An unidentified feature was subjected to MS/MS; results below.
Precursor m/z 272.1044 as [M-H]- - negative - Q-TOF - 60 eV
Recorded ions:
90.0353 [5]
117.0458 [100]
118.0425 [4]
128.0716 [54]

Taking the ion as [M-H]-, the neutral mass is 272.1044 + 1.0073 = 273.1117 Da.
Q: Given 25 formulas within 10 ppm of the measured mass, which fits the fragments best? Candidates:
C14H15N3O3 +1.2 ppm, 100%
C11H16FN3O4 -3.0 ppm, 100%
C9H16ClN7O +4.4 ppm, 100%
C12H20NO4P -4.8 ppm, 100%
Coverage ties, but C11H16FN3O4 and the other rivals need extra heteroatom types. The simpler C14H15N3O3 is right (+1.2 ppm; RDBE 9).
Assign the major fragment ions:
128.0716 C6H10NO2-, loss of C8H4N2O
117.0458 C7H5N2-, loss of C7H9NO3
90.0353 C6H4N-, loss of C8H10N2O3
The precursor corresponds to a C14H15N3O3 species with structure O=C(O)C1CCCN(C(=O)c2c[nH]c3ncccc23)C1.
